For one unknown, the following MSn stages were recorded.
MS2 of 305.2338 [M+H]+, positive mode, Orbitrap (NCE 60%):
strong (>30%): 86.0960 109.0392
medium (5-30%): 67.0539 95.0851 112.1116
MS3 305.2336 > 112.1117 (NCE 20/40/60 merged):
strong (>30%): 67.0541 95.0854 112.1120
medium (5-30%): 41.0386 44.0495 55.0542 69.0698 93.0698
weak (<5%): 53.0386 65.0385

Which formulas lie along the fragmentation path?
C17H29N4O+ -(C10H15N3O)-> C7H14N+
{"formula": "C17H28N4O", "smiles": "Cc1[nH]ncc1C(=O)NCC1(N2CCCCC2)CCCCC1"}
